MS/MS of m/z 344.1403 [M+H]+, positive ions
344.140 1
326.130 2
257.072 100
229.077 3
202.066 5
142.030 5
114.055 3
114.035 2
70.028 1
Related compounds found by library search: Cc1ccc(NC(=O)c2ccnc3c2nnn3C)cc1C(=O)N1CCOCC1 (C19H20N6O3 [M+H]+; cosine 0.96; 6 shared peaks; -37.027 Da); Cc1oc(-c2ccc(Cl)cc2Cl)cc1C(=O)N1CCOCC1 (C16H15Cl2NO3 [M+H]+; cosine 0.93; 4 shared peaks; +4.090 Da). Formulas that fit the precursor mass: C11H26N3O5PS (-0.2 ppm), C18H18FN3O3 (-0.6 ppm), C15H19F2N3O4 (-3.9 ppm); 30 CHNOPSFCl formulas within 5 ppm. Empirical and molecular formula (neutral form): C18H18FN3O3. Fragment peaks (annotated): 257.072 C14H10FN2O2+. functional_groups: amide, benzene ring, pyridine, morpholine, aryl fluoride. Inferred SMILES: C(=O)(Nc1ccc(C)c(C(=O)N2CCOCC2)c1)c1ccc(F)cn1. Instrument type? Orbitrap ID-X. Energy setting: 30% (normalized).
